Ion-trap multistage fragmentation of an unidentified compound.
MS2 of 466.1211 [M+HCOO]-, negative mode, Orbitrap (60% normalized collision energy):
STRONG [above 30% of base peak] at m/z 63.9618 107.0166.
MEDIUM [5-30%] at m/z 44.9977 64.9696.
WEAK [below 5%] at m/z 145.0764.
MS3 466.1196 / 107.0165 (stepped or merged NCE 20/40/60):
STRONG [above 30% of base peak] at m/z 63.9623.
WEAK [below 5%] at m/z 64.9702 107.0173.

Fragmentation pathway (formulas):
C21H25ClN3O5S-, minus C18H18ClN3O3 gives C3H7O2S-
What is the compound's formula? C20H24ClN3O3S. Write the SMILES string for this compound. c1cc(Cl)ccc1CNC(=O)Nc1ccc2c(c1)CCCN2S(=O)(=O)CCC.
